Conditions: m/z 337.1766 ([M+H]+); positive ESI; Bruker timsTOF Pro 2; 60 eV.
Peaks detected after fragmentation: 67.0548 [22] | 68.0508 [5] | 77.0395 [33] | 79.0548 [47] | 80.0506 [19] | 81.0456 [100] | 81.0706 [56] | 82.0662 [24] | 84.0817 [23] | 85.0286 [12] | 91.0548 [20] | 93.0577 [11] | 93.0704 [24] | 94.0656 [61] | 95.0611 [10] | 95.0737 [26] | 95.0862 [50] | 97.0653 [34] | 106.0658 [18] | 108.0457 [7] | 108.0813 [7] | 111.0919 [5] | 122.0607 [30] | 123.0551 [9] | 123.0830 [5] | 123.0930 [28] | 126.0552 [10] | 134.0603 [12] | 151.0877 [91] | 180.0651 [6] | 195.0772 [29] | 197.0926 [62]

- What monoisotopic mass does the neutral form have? 336.1685
- Give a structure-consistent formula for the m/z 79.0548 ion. C6H7+
- What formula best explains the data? C17H24N2O5
- Unsaturation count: 7
- Groups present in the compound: carboxylic acid; amide; piperidine
- In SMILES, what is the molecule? O=C(O)c1cc(C2CCN(C(=O)CCC3CCCCO3)CC2)no1
